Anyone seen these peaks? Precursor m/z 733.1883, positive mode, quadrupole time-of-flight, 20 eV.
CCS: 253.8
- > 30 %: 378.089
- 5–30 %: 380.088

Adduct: [2M+Na]+
Formula: C18H17N3O3S
Precursor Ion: C36H34N6NaO6S2+
